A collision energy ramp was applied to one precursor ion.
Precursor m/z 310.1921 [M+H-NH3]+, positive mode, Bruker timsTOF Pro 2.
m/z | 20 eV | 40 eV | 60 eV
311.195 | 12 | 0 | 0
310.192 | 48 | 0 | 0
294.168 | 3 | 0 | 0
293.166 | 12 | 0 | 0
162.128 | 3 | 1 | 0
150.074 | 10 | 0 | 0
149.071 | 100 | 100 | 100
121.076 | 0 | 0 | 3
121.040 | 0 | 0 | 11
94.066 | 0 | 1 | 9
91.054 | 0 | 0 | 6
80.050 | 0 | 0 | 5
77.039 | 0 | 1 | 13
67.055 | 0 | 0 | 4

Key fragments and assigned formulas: 293.166 C19H21N2O+; 149.071 C8H9N2O+; 121.040 C6H5N2O+; 77.039 C6H5+. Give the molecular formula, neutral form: C19H26N4O. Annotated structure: CC(C)c1ccc(C(N)CNC(=O)c2n[nH]c3c2CCCC3)cc1.
